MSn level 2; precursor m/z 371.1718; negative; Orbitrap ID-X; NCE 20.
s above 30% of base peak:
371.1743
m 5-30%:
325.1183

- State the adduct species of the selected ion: [M-H]-
- Formula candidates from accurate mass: C21H31Cl2F (+1.1 ppm), C17H32ClF2O2P (-1.5 ppm), C19H24N4O4 (-1.8 ppm), C12H29FN6O2S2 (+3.6 ppm); 36 CHNOPSFCl formulas within 5 ppm
- Which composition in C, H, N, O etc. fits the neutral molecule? C19H24N4O4
- Candidate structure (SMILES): C1OCC2(C(=O)N3CCCC3)CN(C(=O)c3cc(=O)[nH]c(C4CC4)n3)CC12
